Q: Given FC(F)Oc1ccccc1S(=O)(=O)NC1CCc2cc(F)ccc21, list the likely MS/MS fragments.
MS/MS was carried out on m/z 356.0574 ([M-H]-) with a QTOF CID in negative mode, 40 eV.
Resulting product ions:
Large, above 30% of base peak: 156.997 93.035 | Medium, 5-30%: 172.008 306.061 153.998 | Small, below 5%: 108.022
